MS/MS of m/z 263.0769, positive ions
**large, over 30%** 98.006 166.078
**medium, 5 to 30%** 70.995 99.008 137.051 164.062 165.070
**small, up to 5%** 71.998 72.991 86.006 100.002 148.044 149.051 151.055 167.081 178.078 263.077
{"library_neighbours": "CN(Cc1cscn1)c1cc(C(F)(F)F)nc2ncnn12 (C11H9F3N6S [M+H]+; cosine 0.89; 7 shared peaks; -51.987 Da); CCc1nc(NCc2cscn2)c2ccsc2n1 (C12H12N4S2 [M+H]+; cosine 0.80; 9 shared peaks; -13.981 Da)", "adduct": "[M+H]+", "formula": "C12H11FN4S", "smiles": "Cn1c(NCc2cscn2)nc2c(F)cccc21", "instrument": "Bruker timsTOF Pro 2", "collision_energy": "40 eV", "ccs": "152.9"}
